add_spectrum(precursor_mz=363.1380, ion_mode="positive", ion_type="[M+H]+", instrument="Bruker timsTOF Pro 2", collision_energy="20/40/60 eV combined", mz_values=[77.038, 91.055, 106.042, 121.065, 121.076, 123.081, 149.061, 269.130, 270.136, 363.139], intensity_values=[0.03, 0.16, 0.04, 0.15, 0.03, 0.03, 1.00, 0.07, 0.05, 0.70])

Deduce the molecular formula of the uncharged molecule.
C18H22N2O4S
Molecular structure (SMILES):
CCS(=O)(=O)Nc1ccc(NC(=O)c2ccc(C)c(OC)c2)cc1C
